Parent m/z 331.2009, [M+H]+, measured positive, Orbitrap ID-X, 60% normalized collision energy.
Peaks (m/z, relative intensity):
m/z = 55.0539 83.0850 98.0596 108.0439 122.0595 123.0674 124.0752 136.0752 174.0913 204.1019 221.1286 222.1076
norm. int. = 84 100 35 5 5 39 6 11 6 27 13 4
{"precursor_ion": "C19H27N2O3+", "fragments": "204.1019 C12H14NO2+; 123.0674 C7H9NO+; 98.0596 C5H8NO+; 83.0850 C6H11+; 55.0539 C4H7+", "formula": "C19H26N2O3", "rdbe": "8", "smiles": "c1cc(OC)ccc1N1CC(CNC(=O)C2CCCCC2)CC1=O"}
